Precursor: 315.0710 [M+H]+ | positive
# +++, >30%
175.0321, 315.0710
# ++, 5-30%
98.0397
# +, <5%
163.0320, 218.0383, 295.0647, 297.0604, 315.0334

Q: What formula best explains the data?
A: C15H11FN4OS
Q: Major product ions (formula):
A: 175.0321 C9H7N2S+, 98.0397 C5H5FN+
Q: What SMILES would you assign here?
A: O=C(NCc1nccnc1-c1cccs1)c1ccncc1F
Q: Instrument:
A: Orbitrap ID-X
Q: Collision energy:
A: NCE 20%
